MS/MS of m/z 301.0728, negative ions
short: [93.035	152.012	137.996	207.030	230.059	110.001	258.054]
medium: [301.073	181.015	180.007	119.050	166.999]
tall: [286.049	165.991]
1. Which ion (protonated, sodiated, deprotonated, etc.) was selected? [M-H]-
2. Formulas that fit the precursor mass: C9H20ClFN4S2 (-0.4 ppm), C8H16ClFN4O5 (+2.5 ppm), C16H14O6 (+3.4 ppm); 30 CHNOPSFCl formulas within 5 ppm
3. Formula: C16H14O6
4. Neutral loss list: CH3 (a methyl radical) to 286.049
5. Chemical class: Phenylpropanoids and polyketides > Flavonoids
6. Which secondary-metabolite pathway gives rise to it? Shikimates and Phenylpropanoids > Flavonoids > Flavanones
7. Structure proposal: O=C1CC(c2ccc(O)cc2)Oc2cc(O)c(OC)c(O)c21
8. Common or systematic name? 6-Methoxynaringenin
9. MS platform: Orbitrap ID-X
10. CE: NCE 30%
